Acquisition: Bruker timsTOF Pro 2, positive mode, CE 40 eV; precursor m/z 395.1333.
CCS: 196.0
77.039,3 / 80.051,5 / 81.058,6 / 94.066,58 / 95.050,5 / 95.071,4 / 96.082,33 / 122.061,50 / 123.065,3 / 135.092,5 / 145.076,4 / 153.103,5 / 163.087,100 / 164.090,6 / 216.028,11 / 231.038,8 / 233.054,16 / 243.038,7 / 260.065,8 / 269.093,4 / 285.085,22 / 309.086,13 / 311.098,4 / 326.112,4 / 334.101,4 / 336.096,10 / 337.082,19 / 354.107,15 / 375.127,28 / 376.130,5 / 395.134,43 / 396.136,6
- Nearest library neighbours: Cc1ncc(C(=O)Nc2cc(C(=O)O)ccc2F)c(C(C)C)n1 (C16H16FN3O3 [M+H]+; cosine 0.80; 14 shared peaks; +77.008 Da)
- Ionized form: [M+H]+
- What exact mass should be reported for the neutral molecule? 394.1253
- From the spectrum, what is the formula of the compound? C18H17F3N4O3
- Output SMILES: Cc1ncc(C(=O)Nc2cc(C(F)(F)F)cc3c2OCC(=O)N3)c(C(C)C)n1
